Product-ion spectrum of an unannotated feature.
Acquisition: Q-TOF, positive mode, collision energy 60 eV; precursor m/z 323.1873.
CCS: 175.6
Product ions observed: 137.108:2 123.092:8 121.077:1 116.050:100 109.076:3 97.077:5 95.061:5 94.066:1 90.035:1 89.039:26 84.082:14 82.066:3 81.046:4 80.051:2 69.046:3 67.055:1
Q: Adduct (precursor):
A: [M+H]+
Q: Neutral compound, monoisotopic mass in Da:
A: 322.1794
Q: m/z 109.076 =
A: C6H9N2+
Q: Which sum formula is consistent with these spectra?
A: C19H22N4O
Q: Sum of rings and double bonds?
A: 11
Q: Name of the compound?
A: 4-{2-[4-(1-ethyl-1H-pyrazol-4-yl)piperidin-1-yl]-2-oxoethyl}benzonitrile
Q: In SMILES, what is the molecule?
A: CCn1cc(C2CCN(C(=O)Cc3ccc(C#N)cc3)CC2)cn1
